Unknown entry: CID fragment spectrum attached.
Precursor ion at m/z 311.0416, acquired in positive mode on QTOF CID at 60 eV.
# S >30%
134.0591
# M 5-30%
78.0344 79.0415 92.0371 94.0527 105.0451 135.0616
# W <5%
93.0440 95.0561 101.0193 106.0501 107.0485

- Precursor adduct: [M+H]+
- Determine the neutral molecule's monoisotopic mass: 310.0336
- Elemental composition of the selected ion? C12H9F2N4O2S+
- Formula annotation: C12H8F2N4O2S
- Hydrogen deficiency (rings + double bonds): 10
- Functional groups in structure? sulfonamide, benzene ring, pyridine, aryl fluoride
- Deduced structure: Fc1cccc(F)c1S(=O)(=O)Nc1nc2ccccn2n1
